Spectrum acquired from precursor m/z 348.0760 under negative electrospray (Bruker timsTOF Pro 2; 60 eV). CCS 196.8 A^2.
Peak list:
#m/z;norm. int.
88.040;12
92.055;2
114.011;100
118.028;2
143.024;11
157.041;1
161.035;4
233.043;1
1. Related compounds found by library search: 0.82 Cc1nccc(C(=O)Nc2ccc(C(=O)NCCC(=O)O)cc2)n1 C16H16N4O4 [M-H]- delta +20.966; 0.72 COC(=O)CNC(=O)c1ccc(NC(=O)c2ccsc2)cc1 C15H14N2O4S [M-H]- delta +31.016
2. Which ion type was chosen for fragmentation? [M-H]-
3. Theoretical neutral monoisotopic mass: 349.0829
4. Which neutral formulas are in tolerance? C8H18Cl2FN7O3 (+0.2 ppm), C16H16ClN3O4 (+1.0 ppm), C9H13ClF5N7 (-2.4 ppm), C19H12FN3O3 (-8.6 ppm); 96 CHNOPSFCl formulas within 10 ppm
5. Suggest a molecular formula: C16H16ClN3O4
6. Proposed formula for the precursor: C16H15ClN3O4-
7. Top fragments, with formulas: 161.035 C8H5N2O2-, 114.011 C5H5ClN-, 88.040 C3H6NO2-
8. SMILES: Cn1cc(Cl)cc1C(=O)Nc1ccc(C(=O)NCCC(=O)O)cc1
9. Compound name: 3-{[4-(4-chloro-1-methyl-1H-pyrrole-2-amido)phenyl]formamido}propanoic acid
